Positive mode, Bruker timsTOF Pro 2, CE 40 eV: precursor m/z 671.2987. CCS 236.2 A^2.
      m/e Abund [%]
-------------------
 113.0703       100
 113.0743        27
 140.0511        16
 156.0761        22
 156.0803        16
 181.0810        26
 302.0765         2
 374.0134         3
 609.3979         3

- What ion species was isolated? [2M+H]+
- Which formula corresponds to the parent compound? C17H19F2N3O2
- In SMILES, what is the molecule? Cc1cc(CNC(=O)NC2(c3ccc(F)cc3F)CCCC2)no1
- What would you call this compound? 1-[1-(2,4-difluorophenyl)cyclopentyl]-3-[(5-methyl-1,2-oxazol-3-yl)methyl]urea
